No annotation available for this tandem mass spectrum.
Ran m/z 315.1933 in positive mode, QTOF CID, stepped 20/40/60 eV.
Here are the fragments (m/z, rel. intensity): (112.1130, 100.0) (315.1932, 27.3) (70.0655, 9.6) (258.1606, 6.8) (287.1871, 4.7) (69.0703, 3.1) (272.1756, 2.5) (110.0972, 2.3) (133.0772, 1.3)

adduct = [M+H]+
neutral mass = 314.1855
precursor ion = C16H23N6O+
fragments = 112.1130 C7H14N+, 70.0655 C4H8N+, 69.0703 C5H9+
formula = C16H22N6O
rdbe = 9
groups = amide; tertiary amine; benzene ring; piperidine
smiles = CC1CCN(CC(=O)Nc2cccc(-c3nnnn3C)c2)CC1
